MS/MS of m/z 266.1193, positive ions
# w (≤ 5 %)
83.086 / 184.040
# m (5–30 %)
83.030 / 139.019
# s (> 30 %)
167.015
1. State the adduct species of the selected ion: [M+H-CH3OH]+
2. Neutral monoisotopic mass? 297.1376
3. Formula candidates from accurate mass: C15H20FNO4 (+2.0 ppm), C13H25F2NS2 (-4.7 ppm), C12H24FNO4S (-9.3 ppm); 24 CHNOPSFCl formulas within 10 ppm
4. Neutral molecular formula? C15H20FNO4
5. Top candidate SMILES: Fc1cc(C(=O)O)ccc1C(=O)NCC(OC)C(C)(C)C
6. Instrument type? Bruker timsTOF Pro 2
7. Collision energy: 40 eV
8. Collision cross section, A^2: 158.8
